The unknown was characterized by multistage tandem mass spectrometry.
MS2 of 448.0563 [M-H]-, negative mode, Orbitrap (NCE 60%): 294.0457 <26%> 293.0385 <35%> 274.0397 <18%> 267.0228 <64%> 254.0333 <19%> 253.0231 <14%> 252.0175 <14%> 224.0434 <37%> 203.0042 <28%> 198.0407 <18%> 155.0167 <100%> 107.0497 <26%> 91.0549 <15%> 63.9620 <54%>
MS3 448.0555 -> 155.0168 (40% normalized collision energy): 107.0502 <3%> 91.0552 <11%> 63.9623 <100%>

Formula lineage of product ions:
C18H12F6N3O2S- -(C11H5F6N3)-> C7H7O2S-
formula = C18H13F6N3O2S
smiles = FC(F)(F)c1cc(C(F)(F)F)n(-c2ccc(NS(=O)(=O)c3ccc(C)cc3)cc2)n1
name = Pyr10
